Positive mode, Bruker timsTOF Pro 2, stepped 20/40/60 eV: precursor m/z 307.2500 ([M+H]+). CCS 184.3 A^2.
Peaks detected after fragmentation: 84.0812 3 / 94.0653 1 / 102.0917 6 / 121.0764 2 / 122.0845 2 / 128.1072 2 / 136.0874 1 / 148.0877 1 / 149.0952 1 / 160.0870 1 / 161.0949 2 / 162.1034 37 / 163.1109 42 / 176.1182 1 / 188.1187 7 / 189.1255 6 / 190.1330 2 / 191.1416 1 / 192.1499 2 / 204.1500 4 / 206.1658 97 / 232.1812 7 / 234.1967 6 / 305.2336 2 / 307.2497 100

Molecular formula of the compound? C17H30N4O. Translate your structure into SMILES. OCCCN1CCN(c2nc(C)c(CC(C)C)c(C)n2)CC1.
